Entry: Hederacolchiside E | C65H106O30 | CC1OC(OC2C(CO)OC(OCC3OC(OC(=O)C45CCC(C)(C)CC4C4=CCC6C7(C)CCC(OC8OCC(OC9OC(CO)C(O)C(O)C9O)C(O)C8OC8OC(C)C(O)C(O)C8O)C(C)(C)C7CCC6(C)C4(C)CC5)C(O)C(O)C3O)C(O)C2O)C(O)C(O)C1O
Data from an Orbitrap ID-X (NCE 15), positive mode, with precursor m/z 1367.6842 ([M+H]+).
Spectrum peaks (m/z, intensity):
strong (>30%): 309.1178 [C12H21O9+] 279.1076 [C11H19O8+] 293.1233 [C12H21O8+] 273.0969 [C12H17O7+] 129.0542 [C6H9O3+] 439.3569 295.1024 [C11H19O9+] 111.0436 [C6H7O2+] 147.0648 [C6H11O4+]
medium (5-30%): 85.0280 [C4H5O2+] 325.1135 [C12H21O10+] 257.1017 255.0867 455.1756 [C18H31O13+] 243.0859 [C11H15O6+] 419.1549
